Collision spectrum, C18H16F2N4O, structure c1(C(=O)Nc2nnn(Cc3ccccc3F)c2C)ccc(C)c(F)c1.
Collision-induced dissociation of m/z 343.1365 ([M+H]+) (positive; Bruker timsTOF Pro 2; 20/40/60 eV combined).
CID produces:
343.1371; 533 | 325.1253; 46 | 180.0825; 72 | 137.0405; 384 | 109.0456; 1000 |
83.0296; 89
CCS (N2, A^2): 181.4
